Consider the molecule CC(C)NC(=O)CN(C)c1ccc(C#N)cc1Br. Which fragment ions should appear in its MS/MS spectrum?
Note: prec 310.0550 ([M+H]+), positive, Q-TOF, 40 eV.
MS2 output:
masses = { 116.0503, 117.0576, 143.0613, 206.9563, 207.9635, 222.9875 };
heights = { 3.6, 3.4, 57.4, 3.2, 8.2, 100.0 };
ion = ["C8H6N+", "", "C9H7N2+", "C8H4BrN2+", "C8H5BrN2+", "C9H8BrN2+"]
CCS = 166.9
